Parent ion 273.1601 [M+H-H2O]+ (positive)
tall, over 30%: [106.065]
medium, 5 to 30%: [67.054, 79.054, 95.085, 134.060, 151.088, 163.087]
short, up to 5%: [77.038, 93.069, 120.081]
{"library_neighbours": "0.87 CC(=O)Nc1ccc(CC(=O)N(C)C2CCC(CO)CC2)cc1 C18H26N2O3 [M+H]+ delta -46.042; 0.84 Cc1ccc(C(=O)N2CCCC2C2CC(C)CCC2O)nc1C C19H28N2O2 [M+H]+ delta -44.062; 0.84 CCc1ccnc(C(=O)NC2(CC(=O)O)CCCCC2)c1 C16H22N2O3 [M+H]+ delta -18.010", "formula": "C16H22N2O3", "groups": "carboxylic acid, amide, pyridine", "smiles": "CCc1ccnc(C(=O)NCC2(C(=O)O)CCCCC2)c1", "instrument": "Bruker timsTOF Pro 2", "collision_energy": "40 eV", "ccs": "164.6"}
